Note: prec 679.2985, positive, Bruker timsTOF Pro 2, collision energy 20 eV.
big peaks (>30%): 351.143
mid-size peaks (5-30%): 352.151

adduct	[2M+Na]+
formula	C17H20N4O3
